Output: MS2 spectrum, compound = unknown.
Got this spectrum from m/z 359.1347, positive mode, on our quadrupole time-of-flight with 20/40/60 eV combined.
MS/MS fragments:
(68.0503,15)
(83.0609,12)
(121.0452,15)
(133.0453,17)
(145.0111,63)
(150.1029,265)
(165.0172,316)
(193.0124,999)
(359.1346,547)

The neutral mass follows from [M+H]+ as 359.1347 - 1.0073 = 358.1274 Da.
Mass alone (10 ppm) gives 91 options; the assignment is C18H19FN4OS, error +3.0 ppm, RDBE 11.
The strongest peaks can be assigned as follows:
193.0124 C10H6FOS+, loss of C8H14N4
165.0172 C9H6FS+, loss of C9H14N4O
150.1029 C8H12N3+, loss of C10H8FNOS
145.0111 C9H5S+, loss of C9H15FN4O
ID: CCc1nc2n(n1)CCCC2NC(=O)c1sc2cccc(F)c2c1C  FORMULA: C18H19FN4OS
